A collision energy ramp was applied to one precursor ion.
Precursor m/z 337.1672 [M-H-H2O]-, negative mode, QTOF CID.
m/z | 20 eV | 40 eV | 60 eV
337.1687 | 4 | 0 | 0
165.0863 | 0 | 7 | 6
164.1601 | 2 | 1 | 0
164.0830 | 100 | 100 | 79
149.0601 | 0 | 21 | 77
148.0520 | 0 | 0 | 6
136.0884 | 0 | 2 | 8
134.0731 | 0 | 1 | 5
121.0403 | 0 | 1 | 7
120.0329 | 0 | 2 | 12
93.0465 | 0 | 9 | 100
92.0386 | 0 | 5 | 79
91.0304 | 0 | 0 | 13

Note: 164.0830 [C8H10N3O-] is the top peak at low CE, replaced by 93.0465 [C5H5N2-] once the energy is high.
1. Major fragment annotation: 164.0830 C8H10N3O-; 93.0465 C5H5N2-; 92.0386 C5H4N2-; 91.0304 C5H3N2-
2. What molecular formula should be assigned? C19H24N4O3
3. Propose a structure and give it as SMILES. CN1CCCC(CNC(=O)c2cccc3c2OCO3)C1c1ccnn1C
4. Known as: N-{[(2R,3S)-1-methyl-2-(1-methyl-1H-pyrazol-5-yl)piperidin-3-yl]methyl}-1,3-dioxaindane-4-carboxamide
